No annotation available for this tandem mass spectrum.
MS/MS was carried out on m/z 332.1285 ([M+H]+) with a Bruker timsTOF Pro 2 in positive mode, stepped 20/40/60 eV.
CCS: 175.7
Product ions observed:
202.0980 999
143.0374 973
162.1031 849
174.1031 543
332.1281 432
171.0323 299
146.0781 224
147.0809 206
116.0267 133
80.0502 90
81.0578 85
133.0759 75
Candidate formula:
C16H18ClN5O
What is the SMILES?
c12ccccc1nc(N(C)C(=O)Cn1nc(C)c(Cl)c1C)n2C
